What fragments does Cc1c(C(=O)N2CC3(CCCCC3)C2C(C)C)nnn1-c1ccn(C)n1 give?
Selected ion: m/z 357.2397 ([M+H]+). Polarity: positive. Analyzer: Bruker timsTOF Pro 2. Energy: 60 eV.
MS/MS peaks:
short:
95.0608, 108.0575, 80.0501, 82.0529
medium:
107.0610, 109.0770, 121.0406, 134.0721, 95.0862, 81.0456
tall:
122.0723, 93.0456
